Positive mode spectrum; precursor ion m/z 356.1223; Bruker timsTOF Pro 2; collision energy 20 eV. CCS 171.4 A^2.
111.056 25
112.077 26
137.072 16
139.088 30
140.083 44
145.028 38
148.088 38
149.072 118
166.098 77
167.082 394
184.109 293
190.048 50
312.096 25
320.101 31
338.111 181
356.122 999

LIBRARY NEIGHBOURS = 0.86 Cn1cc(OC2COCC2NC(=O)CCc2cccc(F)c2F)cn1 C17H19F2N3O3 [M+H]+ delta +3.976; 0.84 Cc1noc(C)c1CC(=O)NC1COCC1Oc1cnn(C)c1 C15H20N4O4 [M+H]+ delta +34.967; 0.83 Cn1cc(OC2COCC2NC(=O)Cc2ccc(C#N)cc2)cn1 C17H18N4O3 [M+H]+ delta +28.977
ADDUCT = [M+H]+
NEUTRAL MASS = 355.1144
CANDIDATE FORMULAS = C16H16F3N3O3 (+1.8 ppm), C8H21ClF3N7OS (-5.3 ppm), C9H21F4N5OS2 (+7.5 ppm), C12H23Cl2N5O3 (-7.8 ppm), C16H22NO6P (-9.7 ppm); 87 CHNOPSFCl formulas within 10 ppm
FORMULA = C16H16F3N3O3
NEUTRAL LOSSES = H2O (water) to 338.111; H4O2 (two waters) to 320.101
SMILES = Cn1cc(OC2COCC2NC(=O)Cc2cc(F)c(F)cc2F)cn1
